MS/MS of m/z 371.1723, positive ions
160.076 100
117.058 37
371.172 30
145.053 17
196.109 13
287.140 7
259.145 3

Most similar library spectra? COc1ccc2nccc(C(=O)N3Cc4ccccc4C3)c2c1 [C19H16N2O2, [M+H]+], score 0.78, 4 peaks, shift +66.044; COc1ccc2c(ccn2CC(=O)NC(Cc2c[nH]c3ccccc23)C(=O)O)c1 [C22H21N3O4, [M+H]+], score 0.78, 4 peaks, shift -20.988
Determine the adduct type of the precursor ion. [M+H]+
Which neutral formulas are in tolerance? C17H27N2O5P (-2.0 ppm), C19H22N4O4 (+2.5 ppm), C18H33Cl2FS (-3.7 ppm), C18H25F2N2O2P (+7.7 ppm), C15H18N10O2 (+9.7 ppm); 76 CHNOPSFCl formulas within 10 ppm
Empirical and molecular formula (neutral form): C19H22N4O4
Assigned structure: COc1ccc2c(ccn2CC(=O)N2CC(OC)CC2c2nnc(C)o2)c1
Instrument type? Bruker timsTOF Pro 2
Energy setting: 20/40/60 eV combined
Collision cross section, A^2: 179.9
